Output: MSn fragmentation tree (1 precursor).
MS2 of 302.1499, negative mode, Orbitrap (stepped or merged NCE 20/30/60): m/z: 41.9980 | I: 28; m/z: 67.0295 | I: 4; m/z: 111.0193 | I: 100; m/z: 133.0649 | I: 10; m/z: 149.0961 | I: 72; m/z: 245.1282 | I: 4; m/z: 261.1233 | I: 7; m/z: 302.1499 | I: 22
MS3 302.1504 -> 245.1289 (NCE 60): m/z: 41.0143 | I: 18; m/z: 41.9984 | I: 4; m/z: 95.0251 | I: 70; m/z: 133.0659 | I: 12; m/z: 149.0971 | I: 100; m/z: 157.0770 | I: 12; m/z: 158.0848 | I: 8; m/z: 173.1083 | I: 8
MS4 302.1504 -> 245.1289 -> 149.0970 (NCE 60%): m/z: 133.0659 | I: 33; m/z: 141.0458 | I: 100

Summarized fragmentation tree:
C16H20N3O3- -(C2H3NO)-> C14H17N2O2- -(C4H4N2O)-> C10H13O-
Question: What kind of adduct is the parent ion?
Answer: [M-H]-
Question: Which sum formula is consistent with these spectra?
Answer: C16H21N3O3
Question: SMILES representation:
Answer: Cc1nonc1NC(=O)C(C)Oc1ccc(C(C)(C)C)cc1
